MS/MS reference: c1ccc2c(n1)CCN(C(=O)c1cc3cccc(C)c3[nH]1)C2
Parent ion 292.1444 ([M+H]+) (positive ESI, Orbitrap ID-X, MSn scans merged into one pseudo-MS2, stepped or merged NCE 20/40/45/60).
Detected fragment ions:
292.1443 100 C18H18N3O+
161.0709 31 C9H9N2O+
158.0600 81 C10H8NO+
135.0916 82 C8H11N2+
118.0650 46 C8H8N+
108.0807 18 C7H10N+
106.0650 42 C7H8N+
103.0541 68 C8H7+
